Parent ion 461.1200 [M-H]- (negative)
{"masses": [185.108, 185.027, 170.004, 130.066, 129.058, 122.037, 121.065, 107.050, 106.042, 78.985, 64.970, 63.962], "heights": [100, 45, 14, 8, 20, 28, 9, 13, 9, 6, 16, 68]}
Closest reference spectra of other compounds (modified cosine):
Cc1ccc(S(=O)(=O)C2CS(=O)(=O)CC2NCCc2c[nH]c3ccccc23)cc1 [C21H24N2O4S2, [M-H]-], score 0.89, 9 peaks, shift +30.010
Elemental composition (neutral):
C22H26N2O5S2
double_bond_equivalents:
11
Groups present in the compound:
sulfone, methoxy, secondary amine, benzene ring, indole
SMILES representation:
COc1ccc(S(=O)(=O)C2CS(=O)(=O)CC2NCCc2c[nH]c3ccccc23)cc1C
Instrument:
Orbitrap ID-X
Which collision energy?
60% (normalized)
